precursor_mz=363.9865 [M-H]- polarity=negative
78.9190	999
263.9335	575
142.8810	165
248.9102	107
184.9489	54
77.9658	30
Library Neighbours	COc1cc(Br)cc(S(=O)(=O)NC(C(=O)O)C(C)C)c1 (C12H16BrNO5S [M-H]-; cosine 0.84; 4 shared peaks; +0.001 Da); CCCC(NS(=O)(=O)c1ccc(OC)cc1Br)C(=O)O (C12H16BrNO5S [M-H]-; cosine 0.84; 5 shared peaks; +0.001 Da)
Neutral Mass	364.9933
Formula	C12H16BrNO5S
Precursor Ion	C12H15BrNO5S-
Fragments	263.9335 C7H7BrNO3S-, 248.9102 C6H4BrNO3S-, 78.9190 Br-, 77.9658 NO2S-
Diagnostic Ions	78.9190 = bromide
Smiles	COc1ccc(S(=O)(=O)NC(C(=O)O)C(C)C)c(Br)c1
Instrument	Bruker timsTOF Pro 2
Collision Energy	40 eV
Ccs	170.9
